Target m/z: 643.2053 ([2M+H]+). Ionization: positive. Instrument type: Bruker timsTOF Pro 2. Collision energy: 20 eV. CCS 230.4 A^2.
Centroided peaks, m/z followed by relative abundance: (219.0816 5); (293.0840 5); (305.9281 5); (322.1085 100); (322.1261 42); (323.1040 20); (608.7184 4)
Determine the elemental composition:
C14H15F4NO3
Unsaturation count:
6
Give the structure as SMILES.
FC(F)C1(O)CCN(C(=O)c2c(F)cc(OC)cc2F)CC1
